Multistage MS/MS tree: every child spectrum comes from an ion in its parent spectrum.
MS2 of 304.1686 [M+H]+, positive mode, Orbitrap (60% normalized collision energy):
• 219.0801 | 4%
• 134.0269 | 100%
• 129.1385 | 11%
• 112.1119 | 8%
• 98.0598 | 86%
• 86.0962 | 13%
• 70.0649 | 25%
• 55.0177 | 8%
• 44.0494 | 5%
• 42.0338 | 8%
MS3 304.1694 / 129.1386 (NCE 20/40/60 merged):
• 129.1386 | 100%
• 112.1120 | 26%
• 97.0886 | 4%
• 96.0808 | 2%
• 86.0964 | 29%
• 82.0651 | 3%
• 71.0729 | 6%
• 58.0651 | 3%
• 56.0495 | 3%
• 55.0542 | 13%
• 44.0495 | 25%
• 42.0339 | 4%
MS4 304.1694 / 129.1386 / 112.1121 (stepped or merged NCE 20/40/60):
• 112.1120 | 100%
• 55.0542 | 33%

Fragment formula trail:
C13H26N3O3S+, minus C6H9NO3S gives C7H17N2+, minus H3N gives C7H14N+
Question: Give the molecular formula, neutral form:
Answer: C13H25N3O3S
Question: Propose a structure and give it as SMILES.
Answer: CN1CCN(C(=O)CCN2CCCS2(=O)=O)C(C)(C)C1
